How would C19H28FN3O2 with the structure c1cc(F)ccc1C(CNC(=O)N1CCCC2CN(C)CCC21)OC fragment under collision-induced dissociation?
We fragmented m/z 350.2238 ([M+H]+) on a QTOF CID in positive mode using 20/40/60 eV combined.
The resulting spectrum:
70.067|4 = C4H8N+;95.086|4 = C7H11+;96.082|4 = C6H10N+;108.082|4;110.097|8 = C7H12N+;118.066|3;124.113|5 = C8H14N+;127.088|5 = C6H11N2O+;136.113|3;138.072|7 = C8H9FN+;155.155|16 = C9H19N2+;163.124|6;179.119|3;181.134|88;318.199|57 = C18H25FN3O+;350.225|100 = C19H29FN3O2+
Ion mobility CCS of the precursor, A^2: 181.3
